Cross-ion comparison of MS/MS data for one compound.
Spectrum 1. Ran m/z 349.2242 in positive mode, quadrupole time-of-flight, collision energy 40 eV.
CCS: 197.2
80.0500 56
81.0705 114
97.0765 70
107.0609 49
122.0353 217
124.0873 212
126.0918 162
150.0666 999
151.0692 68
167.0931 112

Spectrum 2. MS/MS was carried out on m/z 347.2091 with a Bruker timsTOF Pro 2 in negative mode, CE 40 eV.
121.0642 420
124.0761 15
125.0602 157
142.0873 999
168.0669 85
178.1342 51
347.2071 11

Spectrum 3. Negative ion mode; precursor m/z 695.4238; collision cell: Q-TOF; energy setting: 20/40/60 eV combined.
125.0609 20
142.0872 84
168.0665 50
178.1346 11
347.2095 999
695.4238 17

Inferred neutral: 348.2169 from 349.2242 as [M+H]+, 348.2164 from 347.2091 as [M-H]-, 348.2155 from 695.4238 as [2M-H]-
1. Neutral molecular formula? C18H28N4O3
2. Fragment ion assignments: from the [M+H]+ precursor, 167.0931 C7H11N4O+, 150.0666 C7H8N3O+, 126.0918 C7H12NO+, 124.0873 C6H10N3+, 81.0705 C6H9+
3. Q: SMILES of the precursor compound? CCC(C)n1ncc(NC(=O)NC2CCC(C(=O)O)CC2)c1C1CC1
4. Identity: 4-({[1-(butan-2-yl)-5-cyclopropyl-1H-pyrazol-4-yl]carbamoyl}amino)cyclohexane-1-carboxylic acid
